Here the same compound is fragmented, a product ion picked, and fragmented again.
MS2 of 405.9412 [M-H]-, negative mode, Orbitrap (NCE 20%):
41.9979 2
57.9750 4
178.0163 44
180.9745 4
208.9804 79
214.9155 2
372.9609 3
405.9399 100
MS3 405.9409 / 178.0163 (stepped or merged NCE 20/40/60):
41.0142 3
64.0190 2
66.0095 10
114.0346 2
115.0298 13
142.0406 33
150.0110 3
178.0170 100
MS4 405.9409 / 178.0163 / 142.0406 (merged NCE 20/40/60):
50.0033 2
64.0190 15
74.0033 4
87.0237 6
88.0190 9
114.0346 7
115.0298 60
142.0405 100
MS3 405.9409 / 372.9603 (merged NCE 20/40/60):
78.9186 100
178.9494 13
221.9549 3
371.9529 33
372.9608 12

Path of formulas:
C16H10BrClN3OS-, minus C8H5BrOS gives C8H5ClN3-, minus ClH gives C8H4N3-
C16H10BrClN3OS-, minus HS gives C16H9BrClN3O-
Composition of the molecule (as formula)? C16H11BrClN3OS. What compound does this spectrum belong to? 1-(4-bromophenyl)-2-{[3-(2-chlorophenyl)-1H-1,2,4-triazol-5-yl]sulfanyl}ethanone. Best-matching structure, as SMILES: O=C(CSc1n[nH]c(-c2ccccc2Cl)n1)c1ccc(Br)cc1.
